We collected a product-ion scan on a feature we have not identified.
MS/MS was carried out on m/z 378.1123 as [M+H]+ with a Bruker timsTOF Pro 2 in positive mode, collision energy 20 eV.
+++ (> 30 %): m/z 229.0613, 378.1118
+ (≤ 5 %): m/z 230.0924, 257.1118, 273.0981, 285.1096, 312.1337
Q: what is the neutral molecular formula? C17H19N3O5S. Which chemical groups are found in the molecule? carboxylic acid, amide, sulfone, benzene ring, pyrazole. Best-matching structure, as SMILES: c1cc(-n2ncc(C(=O)O)c2C)ccc1C(=O)N(C)C1CCS(=O)(=O)C1.
